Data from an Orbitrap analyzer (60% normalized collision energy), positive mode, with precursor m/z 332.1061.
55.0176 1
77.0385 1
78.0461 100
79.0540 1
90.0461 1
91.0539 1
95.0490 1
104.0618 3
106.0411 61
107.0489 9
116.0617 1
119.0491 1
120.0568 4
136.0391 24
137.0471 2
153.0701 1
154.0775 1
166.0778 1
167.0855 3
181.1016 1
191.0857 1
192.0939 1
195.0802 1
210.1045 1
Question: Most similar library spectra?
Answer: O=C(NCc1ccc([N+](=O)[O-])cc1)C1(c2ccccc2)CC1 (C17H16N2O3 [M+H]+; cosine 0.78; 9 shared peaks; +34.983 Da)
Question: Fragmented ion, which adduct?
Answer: [M+H]+
Question: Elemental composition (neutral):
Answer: C16H17N3O3S
Question: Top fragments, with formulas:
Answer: 167.0855 C13H11+, 136.0391 C7H6NO2+, 120.0568 C8H8O+, 107.0489 C7H7O+, 78.0461 C6H6+
Question: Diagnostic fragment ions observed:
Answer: 107.0489 = hydroxybenzyl
Question: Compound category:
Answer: Benzenoids > Benzene and substituted derivatives > Nitrobenzenes
Question: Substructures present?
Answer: nitro, thioether, benzene ring
Question: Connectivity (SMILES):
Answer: C(=N)(N)SCCc1ccc(OCc2ccc([N+](=O)[O-])cc2)cc1
